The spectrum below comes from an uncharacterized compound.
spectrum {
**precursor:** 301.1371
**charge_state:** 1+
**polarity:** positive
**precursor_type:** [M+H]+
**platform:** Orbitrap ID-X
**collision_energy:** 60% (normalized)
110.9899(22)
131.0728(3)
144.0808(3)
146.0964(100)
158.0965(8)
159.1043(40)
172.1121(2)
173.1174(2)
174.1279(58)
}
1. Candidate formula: C17H20N2OS
2. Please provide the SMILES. CN1CCCc2cc(CCNC(=O)c3cccs3)ccc21
